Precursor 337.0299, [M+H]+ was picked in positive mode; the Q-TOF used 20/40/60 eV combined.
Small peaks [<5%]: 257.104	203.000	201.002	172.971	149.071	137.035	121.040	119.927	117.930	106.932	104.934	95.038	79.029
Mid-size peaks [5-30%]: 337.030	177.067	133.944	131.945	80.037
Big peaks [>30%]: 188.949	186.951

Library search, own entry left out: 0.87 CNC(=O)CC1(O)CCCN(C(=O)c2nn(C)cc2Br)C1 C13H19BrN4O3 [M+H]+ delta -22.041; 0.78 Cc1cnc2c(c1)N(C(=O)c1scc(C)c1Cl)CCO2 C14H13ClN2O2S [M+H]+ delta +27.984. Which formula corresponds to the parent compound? C13H13BrN4O2. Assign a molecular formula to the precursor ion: C13H14BrN4O2+. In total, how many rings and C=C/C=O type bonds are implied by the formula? 9. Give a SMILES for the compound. c1cnc2c(c1)N(C(=O)c1c(Br)cnn1C)CC(C)O2.
